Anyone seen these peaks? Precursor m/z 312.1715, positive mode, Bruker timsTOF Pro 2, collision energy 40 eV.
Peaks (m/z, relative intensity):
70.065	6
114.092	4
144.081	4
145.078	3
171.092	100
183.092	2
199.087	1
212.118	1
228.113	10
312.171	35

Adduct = [M+H]+
Formula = C18H21N3O2
Smiles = C1CC(N2CCC(Nc3ccnc4ccccc34)C2=O)CCO1
